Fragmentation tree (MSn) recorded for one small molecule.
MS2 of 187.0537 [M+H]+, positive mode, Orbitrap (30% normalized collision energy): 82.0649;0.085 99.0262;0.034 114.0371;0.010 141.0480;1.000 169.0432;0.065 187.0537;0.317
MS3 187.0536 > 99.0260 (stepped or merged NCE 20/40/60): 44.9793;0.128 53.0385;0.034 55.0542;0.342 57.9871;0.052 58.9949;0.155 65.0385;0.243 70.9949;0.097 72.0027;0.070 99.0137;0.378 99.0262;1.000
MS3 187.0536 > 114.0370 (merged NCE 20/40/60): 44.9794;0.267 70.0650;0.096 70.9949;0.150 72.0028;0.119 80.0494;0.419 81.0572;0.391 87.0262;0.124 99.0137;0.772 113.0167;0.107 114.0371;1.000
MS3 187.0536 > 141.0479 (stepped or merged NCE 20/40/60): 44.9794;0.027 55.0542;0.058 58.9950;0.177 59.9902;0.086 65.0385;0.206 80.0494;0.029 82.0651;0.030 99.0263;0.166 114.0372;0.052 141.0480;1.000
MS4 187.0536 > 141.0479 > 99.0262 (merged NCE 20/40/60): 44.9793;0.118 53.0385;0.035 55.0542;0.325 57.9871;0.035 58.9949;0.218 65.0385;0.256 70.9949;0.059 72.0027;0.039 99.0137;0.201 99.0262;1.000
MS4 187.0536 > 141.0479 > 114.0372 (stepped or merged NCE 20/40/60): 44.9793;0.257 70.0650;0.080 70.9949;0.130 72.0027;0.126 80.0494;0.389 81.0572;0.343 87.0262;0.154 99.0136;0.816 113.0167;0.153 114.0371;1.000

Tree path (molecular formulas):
C7H11N2O2S+ -(C2H3NO2)-> C5H8NS+
C7H11N2O2S+ -(CH2O2)-> C6H9N2S+ -(CH2N2)-> C5H7S+
C7H11N2O2S+ -(CH2O2)-> C6H9N2S+ -(CHN)-> C5H8NS+
Which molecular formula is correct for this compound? C7H10N2O2S. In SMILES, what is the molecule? CC(C)c1sc(N)nc1C(=O)O.
